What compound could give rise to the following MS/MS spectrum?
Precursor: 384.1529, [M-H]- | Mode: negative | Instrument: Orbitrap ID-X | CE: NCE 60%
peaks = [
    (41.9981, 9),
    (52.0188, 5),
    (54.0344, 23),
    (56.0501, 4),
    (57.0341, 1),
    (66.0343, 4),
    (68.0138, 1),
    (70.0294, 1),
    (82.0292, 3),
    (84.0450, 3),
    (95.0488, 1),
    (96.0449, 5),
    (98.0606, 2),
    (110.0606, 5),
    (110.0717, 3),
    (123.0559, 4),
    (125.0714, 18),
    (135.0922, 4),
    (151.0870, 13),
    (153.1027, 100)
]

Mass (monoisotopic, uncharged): 385.1613. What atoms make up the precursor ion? C18H21F3N3O3-. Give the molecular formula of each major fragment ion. 153.1027 C8H13N2O-; 151.0870 C8H11N2O-; 125.0714 C6H9N2O-; 110.0606 C6H8NO-; 96.0449 C5H6NO-; 54.0344 C3H4N-; 52.0188 C3H2N-; 41.9981 CNO-. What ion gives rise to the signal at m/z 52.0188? C3H2N-. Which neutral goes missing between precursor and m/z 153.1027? C10H8F3NO2. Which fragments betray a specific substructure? 41.9981 = cyanate. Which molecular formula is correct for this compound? C18H22F3N3O3. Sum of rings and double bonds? 8. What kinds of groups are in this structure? amide, urea, benzene ring, pyrrolidine, trifluoromethyl. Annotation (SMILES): O=C(NC1CC1)C1CCCN1C(=O)NCCc1ccc(OC(F)(F)F)cc1.
